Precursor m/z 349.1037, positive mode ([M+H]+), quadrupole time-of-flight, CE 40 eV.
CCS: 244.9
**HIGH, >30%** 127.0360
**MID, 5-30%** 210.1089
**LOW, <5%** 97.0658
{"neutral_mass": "348.0955", "formula": "C14H18F2N2O4S", "precursor_ion": "C14H19F2N2O4S+", "smiles": "NC(=O)C1(CNS(=O)(=O)Cc2c(F)cccc2F)CCOCC1"}
